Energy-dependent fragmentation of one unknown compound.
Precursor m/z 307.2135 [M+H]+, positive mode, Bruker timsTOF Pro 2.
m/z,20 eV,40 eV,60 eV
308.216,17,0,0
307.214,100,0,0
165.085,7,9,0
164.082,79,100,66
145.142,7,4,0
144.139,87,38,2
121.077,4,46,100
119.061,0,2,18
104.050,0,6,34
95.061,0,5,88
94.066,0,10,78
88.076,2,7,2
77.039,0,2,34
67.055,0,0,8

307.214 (C16H27N4O2+) is most intense at low collision energy but is overtaken by 121.077 (C7H9N2+) at high collision energy.
{"fragments": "164.082 C8H10N3O+; 144.139 C8H18NO+; 121.077 C7H9N2+; 119.061 C7H7N2+; 104.050 C7H6N+; 95.061 C5H7N2+; 94.066 C6H8N+", "formula": "C16H26N4O2", "name": "2-(propan-2-yl)-N-(4,5,6,7-tetrahydro-1H-1,3-benzodiazol-5-yl)-1,4-oxazepane-4-carboxamide", "smiles": "CC(C)C1CN(C(=O)NC2CCc3[nH]cnc3C2)CCCO1"}
